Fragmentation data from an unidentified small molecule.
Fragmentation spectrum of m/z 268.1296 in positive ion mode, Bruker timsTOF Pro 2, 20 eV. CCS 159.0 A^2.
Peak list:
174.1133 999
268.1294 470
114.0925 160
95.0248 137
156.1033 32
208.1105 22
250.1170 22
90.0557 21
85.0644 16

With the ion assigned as [M+H]+, the free molecule has mass 268.1296 - 1.0073 = 267.1223.
How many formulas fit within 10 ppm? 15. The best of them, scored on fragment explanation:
C12H17N3O4 +1.6 ppm, 98%
C9H18FN3O5 -2.7 ppm, 89%
C7H18ClN7O2 +4.8 ppm, 90%
C10H14FN7O -7.7 ppm, 98%
Candidate C12H17N3O4 preferred (+1.6 ppm, RDBE 6); candidates such as C10H14FN7O achieve the same coverage only with more heteroatom kinds.
Explained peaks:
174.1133 C8H16NO3+, loss of C4H2N2O
156.1033 C8H14NO2+, loss of C4H4N2O2
114.0925 C6H12NO+, loss of C6H6N2O3
95.0248 C4H3N2O+, loss of C8H15NO3
Observed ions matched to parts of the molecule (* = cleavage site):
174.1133 *N(CCC(=O)O)CC1CCCO1
114.0925 *CN(*)CC1CCCO1
95.0248 *C(=O)c1cn[nH]c1
Output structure O=C(O)CCN(CC1CCCO1)C(=O)c1cn[nH]c1, formula C12H17N3O4.
